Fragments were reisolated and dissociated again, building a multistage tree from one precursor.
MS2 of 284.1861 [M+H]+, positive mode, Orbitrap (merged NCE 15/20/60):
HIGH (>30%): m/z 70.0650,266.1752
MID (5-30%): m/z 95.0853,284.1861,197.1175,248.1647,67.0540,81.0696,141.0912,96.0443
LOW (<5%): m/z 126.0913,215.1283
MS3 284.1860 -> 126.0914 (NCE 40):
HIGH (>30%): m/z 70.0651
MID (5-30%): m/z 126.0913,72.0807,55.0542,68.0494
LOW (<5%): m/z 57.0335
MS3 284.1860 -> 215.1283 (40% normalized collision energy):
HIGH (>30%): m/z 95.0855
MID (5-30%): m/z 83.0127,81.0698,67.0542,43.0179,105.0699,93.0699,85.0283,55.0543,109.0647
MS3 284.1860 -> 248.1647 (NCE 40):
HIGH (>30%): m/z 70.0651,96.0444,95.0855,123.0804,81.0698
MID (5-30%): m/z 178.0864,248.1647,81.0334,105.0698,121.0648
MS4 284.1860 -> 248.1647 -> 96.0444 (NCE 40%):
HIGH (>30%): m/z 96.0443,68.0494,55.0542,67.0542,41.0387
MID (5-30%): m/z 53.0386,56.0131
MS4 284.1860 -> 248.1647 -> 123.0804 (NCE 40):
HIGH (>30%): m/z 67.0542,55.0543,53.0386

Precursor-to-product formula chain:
C15H26NO4+ -(C8H14O3)-> C7H12NO+
C15H26NO4+ -(C4H7N)-> C11H19O4+
C15H26NO4+ -(H4O2)-> C15H22NO2+ -(C10H16O)-> C5H6NO+
C15H26NO4+ -(H4O2)-> C15H22NO2+ -(C7H11NO)-> C8H11O+
formula	C15H25NO4
smiles	CC(C(=O)CCCCC(O)C(C)O)C(=O)N1C=CCC1
